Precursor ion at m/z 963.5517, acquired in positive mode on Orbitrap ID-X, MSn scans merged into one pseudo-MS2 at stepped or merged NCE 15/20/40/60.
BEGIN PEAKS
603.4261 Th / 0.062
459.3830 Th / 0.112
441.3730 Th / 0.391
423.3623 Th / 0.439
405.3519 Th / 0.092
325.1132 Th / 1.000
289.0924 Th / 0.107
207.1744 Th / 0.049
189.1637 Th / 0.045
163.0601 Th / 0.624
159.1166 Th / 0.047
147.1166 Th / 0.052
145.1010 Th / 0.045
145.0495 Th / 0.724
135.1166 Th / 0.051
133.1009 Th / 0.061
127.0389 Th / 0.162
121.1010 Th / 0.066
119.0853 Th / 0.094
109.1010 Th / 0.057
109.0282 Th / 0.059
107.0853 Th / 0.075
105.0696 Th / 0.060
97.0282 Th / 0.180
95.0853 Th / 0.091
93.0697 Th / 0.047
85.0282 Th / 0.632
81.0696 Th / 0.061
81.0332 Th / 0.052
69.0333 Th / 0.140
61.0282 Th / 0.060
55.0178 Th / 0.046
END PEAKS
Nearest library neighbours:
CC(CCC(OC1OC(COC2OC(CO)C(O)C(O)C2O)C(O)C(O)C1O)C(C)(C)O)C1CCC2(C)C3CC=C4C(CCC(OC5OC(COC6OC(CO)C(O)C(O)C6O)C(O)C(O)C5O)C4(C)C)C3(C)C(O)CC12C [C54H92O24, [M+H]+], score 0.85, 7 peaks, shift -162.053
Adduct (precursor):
[M+H]+
Which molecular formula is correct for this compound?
C48H82O19
Annotation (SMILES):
CC(CCC(OC1OC(COC2OC(CO)C(O)C(O)C2O)C(O)C(O)C1OC1OC(CO)C(O)C(O)C1O)C(C)(C)O)C1CCC2(C)C3CC=C4C(CCC(O)C4(C)C)C3(C)C(O)CC12C
Which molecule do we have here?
Mogroside III A1
